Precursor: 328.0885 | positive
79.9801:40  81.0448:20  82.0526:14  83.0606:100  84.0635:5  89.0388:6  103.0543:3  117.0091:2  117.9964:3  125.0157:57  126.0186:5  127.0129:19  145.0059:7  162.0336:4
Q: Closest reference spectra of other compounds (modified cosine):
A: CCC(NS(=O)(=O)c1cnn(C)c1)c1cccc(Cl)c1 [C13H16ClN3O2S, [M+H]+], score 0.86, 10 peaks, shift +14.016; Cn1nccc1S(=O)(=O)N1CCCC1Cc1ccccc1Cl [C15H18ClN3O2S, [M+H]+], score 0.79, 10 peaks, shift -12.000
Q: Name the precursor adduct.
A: [M+H]+
Q: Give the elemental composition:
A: C14H18ClN3O2S
Q: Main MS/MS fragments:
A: 125.0157 C7H6Cl+, 83.0606 C4H7N2+, 79.9801 H2NO2S+
Q: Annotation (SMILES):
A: CC(C)C(NS(=O)(=O)c1cnn(C)c1)c1ccc(Cl)cc1
Q: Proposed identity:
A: N-[1-(4-chlorophenyl)-2-methylpropyl]-1-methyl-1H-pyrazole-4-sulfonamide
Q: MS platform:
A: Bruker timsTOF Pro 2
Q: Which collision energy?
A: 60 eV
Q: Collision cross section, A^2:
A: 172.0
